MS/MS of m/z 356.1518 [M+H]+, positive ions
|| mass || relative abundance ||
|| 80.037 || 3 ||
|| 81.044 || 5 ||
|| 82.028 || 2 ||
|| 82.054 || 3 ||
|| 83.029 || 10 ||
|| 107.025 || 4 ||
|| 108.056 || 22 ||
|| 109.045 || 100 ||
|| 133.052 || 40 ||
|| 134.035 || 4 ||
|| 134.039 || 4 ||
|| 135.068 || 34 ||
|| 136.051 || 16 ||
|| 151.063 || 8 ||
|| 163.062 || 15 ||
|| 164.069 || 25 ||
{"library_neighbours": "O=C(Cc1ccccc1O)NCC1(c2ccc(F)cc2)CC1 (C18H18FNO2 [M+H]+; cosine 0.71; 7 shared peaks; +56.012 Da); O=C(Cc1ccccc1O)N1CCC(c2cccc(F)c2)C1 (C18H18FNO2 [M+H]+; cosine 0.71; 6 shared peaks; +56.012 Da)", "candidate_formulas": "C18H18FN5O2 (+0.2 ppm), C11H26N5O4PS (+0.6 ppm), C18H26FNOS2 (+1.5 ppm), C17H23ClFN3O2 (-5.0 ppm), C12H20F3N5O4 (-6.2 ppm); 55 CHNOPSFCl formulas within 10 ppm", "formula": "C18H18FN5O2", "diagnostic_ions": "109.045 = fluorobenzyl", "rdbe": "12", "smiles": "Cn1ncc2c(=O)n(CC(=O)N(Cc3ccccc3F)C3CC3)cnc21", "instrument": "Bruker timsTOF Pro 2", "collision_energy": "60 eV", "ccs": "187.7"}
